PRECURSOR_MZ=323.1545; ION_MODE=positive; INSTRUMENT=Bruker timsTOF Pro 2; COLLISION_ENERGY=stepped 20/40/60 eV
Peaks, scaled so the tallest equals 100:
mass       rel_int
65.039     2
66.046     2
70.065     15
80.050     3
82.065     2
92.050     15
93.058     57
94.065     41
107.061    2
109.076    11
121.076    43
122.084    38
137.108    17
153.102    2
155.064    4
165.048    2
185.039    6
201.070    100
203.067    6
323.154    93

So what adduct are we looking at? [M+H]+
Give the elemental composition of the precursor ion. C15H23N4O2S+
Label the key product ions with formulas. 201.070 C8H13N2O2S+; 137.108 C8H13N2+; 122.084 C7H10N2+; 121.076 C7H9N2+; 109.076 C6H9N2+; 94.065 C6H8N+; 93.058 C6H7N+; 92.050 C6H6N+
Which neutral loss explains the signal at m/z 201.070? C7H10N2
Formula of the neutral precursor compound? C15H22N4O2S
What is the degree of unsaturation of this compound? 7
Functional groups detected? aniline nitrogen, sulfonamide, pyridine, pyrazole
What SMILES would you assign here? c1(S(=O)(=O)N(C)c2cccc(C)n2)c(CC)nn(C)c1CC
